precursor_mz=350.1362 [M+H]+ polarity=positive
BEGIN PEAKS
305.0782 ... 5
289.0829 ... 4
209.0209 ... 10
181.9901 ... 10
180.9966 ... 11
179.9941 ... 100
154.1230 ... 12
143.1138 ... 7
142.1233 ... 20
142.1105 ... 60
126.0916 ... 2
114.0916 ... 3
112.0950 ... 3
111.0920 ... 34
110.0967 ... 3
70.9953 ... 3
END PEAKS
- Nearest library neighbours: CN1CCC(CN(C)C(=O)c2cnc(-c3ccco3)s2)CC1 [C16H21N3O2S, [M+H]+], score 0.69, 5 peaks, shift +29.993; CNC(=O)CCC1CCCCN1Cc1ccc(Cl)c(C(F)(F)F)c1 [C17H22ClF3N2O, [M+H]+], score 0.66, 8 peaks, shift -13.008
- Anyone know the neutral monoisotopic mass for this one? 349.1283
- Formula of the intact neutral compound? C17H23N3OS2
- Can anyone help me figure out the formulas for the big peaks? 179.9941 C8H6NS2+, 154.1230 C9H16NO+, 142.1233 C8H16NO+, 142.1105 C7H14N2O+, 111.0920 C6H11N2+
- Annotated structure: OCCN1CCCC2C1CCN2Cc1csc(-c2cccs2)n1
- Record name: 2-(1-{[2-(thiophen-2-yl)-1,3-thiazol-4-yl]methyl}-octahydro-1H-pyrrolo[3,2-b]pyridin-4-yl)ethan-1-ol
- Instrument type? Bruker timsTOF Pro 2
- Which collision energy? 40 eV
- CCS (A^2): 176.8
